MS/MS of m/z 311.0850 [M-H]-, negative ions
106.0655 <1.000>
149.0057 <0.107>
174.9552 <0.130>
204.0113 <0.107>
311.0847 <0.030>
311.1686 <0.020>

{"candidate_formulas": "C14H20ClF3S (-1.1 ppm), C19H17ClO2 (+1.8 ppm), C17H16N2O2S (-3.1 ppm), C15H15F3N2S (+4.7 ppm); 31 CHNOPSFCl formulas within 5 ppm", "formula": "C17H16N2O2S", "precursor_ion": "C17H15N2O2S-", "smiles": "c1cccc(C)c1NC(=O)NCc1cc(-c2ccoc2)cs1", "instrument": "Orbitrap ID-X", "collision_energy": "20% (normalized)"}
